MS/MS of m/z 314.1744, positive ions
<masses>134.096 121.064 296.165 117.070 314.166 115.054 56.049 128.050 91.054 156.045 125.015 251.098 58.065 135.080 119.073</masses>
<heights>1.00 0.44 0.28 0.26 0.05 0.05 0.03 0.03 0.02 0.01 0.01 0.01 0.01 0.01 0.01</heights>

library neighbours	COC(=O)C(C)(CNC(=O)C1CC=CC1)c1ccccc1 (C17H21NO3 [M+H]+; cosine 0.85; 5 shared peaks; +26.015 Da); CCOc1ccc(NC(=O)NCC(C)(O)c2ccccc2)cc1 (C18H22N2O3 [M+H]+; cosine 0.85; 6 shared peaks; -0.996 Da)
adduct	[M+H]+
neutral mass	313.1678
formula	C19H23NO3
precursor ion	C19H24NO3+
fragments	296.165 C19H22NO2+; 134.096 C9H12N+; 121.064 C8H9O+; 117.070 C9H9+; 115.054 C9H7+
smiles	COc1ccc(CCC(=O)NCC(C)(O)c2ccccc2)cc1
instrument	Orbitrap ID-X
collision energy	merged NCE 20/30/60
